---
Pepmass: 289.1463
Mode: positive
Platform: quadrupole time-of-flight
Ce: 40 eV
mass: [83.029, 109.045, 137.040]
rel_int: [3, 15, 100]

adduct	[M+H]+
formula	C15H17FN4O
smiles	Cc1ccc(C(=O)N2CCCCC2c2nnc[nH]2)c(F)c1
